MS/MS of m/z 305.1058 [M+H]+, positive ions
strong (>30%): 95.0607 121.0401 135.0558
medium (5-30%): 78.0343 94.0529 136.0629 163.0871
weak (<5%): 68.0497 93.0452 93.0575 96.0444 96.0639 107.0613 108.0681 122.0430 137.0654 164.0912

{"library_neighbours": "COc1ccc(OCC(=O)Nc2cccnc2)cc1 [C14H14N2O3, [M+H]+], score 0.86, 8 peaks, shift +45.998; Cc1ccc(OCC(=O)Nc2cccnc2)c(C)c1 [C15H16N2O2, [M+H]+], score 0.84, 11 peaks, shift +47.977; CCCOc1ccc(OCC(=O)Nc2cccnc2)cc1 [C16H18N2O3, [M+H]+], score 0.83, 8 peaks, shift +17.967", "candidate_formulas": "C7H19ClFN6O2P (+1.8 ppm), C16H17ClN2O2 (+2.2 ppm), C11H18Cl2N6 (+5.0 ppm); 54 CHNOPSFCl formulas within 10 ppm", "formula": "C16H17ClN2O2", "rdbe": "9", "smiles": "Cc1cc(Cl)ccc1OCCCC(=O)Nc1cccnc1", "name": "4-(4-chloro-2-methylphenoxy)-N-(pyridin-3-yl)butanamide", "instrument": "Bruker timsTOF Pro 2", "collision_energy": "40 eV", "ccs": "167.5"}
